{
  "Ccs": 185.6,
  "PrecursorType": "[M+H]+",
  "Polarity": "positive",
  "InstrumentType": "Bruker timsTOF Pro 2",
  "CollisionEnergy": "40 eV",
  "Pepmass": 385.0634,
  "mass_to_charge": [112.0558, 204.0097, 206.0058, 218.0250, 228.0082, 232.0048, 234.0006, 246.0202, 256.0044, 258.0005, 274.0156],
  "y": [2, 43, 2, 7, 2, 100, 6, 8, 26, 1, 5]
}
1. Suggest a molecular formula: C17H12F4N2O2S
2. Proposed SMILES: O=C(CC1Sc2ccc(C(F)(F)F)cc2NC1=O)Nc1ccc(F)cc1
3. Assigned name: N-(4-fluorophenyl)-2-[3-oxo-6-(trifluoromethyl)-3,4-dihydro-2H-1,4-benzothiazin-2-yl]acetamide
